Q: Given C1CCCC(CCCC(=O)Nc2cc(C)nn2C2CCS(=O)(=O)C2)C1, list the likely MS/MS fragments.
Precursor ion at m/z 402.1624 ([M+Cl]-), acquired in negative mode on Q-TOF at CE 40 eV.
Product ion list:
s (> 30 %): m/z 96.057 [C4H6N3-], 248.178 [C14H22N3O-]
m (5–30 %): m/z 96.062
w (≤ 5 %): m/z 151.113 [C10H15O-], 249.190
CCS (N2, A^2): 200.8
